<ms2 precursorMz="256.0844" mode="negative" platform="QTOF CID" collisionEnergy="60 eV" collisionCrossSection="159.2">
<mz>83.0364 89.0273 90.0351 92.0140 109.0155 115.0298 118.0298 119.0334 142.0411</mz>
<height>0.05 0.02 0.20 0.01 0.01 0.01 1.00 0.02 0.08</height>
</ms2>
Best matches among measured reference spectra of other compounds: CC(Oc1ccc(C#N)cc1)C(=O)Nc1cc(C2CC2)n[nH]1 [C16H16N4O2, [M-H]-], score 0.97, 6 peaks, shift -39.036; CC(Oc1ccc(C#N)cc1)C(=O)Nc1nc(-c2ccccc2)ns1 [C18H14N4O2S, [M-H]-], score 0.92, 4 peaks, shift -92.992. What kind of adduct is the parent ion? [M-H]-. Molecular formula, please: C12H11N5O2. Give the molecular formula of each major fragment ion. 118.0298 C7H4NO-; 90.0351 C6H4N-; 83.0364 C2H3N4-. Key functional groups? amide; nitrile; benzene ring. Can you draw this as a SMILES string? C(#N)c1ccc(OC(C)C(=O)Nc2nnc[nH]2)cc1.
